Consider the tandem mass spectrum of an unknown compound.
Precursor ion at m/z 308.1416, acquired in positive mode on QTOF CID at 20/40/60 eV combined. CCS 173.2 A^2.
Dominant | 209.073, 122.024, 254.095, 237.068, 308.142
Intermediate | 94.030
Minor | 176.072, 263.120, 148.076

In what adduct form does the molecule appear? [M+H]+
Provide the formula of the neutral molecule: C15H18FN3O3
Compound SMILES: NC(=O)C1CC(F)CN1C(=O)c1ccnc(OC2CCC2)c1
Known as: (2S,4R)-1-(2-cyclobutoxypyridine-4-carbonyl)-4-fluoropyrrolidine-2-carboxamide
